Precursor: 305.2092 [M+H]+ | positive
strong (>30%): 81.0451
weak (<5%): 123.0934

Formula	C15H24N6O
Groups	tertiary amine; morpholine; pyrazole
Smiles	CCCn1cc(CN2CCOC(c3nncn3CC)C2)cn1
Instrument	Bruker timsTOF Pro 2
Collision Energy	60 eV
Ccs	181.3
